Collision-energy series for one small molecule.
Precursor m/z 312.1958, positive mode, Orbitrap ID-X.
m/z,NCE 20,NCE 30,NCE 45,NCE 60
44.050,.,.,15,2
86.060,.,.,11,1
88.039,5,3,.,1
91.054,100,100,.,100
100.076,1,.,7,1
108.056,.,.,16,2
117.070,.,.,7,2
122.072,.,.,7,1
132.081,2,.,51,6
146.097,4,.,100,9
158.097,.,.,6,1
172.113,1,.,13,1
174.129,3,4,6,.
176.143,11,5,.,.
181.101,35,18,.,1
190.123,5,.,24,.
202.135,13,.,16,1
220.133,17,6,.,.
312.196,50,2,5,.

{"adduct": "[M+H]+", "fragments": "220.133 C13H18NO2+; 202.135 C14H18O+; 190.123 C12H16NO+; 181.101 C14H13+; 176.143 C12H18N+; 172.113 C12H14N+; 146.097 C10H12N+; 132.081 C9H10N+", "formula": "C20H25NO2", "smiles": "CC(C)CC(C(=O)O)N(Cc1ccccc1)Cc1ccccc1", "name": "N,N-dibenzylleucine"}
